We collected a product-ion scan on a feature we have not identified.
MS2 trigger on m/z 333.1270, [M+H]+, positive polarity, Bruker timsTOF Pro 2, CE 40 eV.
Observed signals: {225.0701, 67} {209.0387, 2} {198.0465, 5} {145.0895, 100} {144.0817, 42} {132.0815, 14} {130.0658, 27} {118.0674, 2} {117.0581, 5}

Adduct [M+H]+ -> M = 333.1270 - 1.0073 = 332.1197 Da
formula_candidates=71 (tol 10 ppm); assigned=C17H20N2O3S; error=+0.8 ppm; rdbe=9
What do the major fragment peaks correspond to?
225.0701 C10H13N2O2S+, loss of C7H8O
145.0895 C10H11N+, loss of C7H10NO3S
144.0817 C10H10N+, loss of C7H11NO3S
132.0815 C9H10N+, loss of C8H11NO3S
130.0658 C9H8N+, loss of C8H13NO3S
Fragment-to-structure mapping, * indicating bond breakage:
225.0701 *CCN1CCc2cc(S(N)(=O)=O)ccc21
145.0895 *CCN1CCc2cc(*)ccc21
144.0817 *CCN1CCc2cc(*)ccc21
132.0815 *CN1CCc2cc(*)ccc21
The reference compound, Cc1ccccc1OCCN1CCc2cc(S(N)(=O)=O)ccc21, has the formula C17H20N2O3S.
Positional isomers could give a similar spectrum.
